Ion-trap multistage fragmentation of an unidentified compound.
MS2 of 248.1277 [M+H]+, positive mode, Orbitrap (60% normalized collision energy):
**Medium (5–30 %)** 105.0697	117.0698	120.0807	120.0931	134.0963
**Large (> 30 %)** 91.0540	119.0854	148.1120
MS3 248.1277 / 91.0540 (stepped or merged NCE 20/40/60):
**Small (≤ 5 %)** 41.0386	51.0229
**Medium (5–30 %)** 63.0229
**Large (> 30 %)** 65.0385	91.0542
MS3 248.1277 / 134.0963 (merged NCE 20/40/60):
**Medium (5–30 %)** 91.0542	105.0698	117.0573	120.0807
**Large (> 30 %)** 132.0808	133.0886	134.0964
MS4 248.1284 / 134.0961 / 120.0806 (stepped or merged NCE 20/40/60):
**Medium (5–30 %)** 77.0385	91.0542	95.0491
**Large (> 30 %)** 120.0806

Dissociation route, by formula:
C14H18NO3+, minus C5H6O3 gives C9H12N+, minus CH2 gives C8H10N+
1. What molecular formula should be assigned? C14H17NO3
2. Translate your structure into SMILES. Cc1cc(C)c(N2CC(C(=O)O)CC2=O)c(C)c1
